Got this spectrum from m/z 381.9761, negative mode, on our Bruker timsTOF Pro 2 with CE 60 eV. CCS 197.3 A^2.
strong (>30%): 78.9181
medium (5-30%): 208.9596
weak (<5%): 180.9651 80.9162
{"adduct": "[M-H]-", "neutral_mass": "382.9827", "precursor_ion": "C15H13BrNO4S-", "formula": "C15H14BrNO4S", "smiles": "o1c(C(=O)NC2(C(=O)O)CCSC2)c(C)c2cc(Br)ccc12"}
